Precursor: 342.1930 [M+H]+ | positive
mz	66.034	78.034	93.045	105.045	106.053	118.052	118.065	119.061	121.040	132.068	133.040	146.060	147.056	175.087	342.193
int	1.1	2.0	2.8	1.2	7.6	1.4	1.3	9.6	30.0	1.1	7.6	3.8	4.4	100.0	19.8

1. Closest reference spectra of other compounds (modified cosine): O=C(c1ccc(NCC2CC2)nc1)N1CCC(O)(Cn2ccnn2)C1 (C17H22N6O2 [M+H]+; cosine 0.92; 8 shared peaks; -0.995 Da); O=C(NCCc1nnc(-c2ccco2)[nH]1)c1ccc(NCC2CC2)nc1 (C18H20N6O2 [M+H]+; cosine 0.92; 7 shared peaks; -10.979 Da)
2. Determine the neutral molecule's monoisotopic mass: 341.1852
3. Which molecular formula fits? C18H23N5O2
4. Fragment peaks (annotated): 175.087 C10H11N2O+, 147.056 C8H7N2O+, 146.060 C9H8NO+, 133.040 C7H5N2O+, 121.040 C6H5N2O+, 119.061 C7H7N2+, 106.053 C6H6N2+
5. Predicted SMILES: c1(C(=O)N2CC(OC)CC2c2ncc[nH]2)ccc(NCC2CC2)nc1
6. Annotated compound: N-(cyclopropylmethyl)-5-[(4R)-2-(1H-imidazol-2-yl)-4-methoxypyrrolidine-1-carbonyl]pyridin-2-amine
7. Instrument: Bruker timsTOF Pro 2
8. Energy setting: stepped 20/40/60 eV
9. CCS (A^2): 190.8
